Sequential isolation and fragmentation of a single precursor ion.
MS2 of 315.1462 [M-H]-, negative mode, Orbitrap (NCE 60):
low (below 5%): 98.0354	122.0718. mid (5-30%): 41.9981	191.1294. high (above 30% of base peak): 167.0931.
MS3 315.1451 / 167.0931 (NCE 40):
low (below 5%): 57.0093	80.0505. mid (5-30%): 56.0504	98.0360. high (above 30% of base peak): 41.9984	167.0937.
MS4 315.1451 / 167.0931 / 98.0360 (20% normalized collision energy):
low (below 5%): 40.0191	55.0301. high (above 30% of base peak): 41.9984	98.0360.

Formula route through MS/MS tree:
C16H19N4O3-, minus C9H8O2 gives C7H11N4O-, minus C4H7N gives C3H4N3O-
- Which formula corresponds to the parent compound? C16H20N4O3
- Structure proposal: Cc1ccc(CC(=O)N2CCCC(c3n[nH]c(=O)[nH]3)C2)cc1O
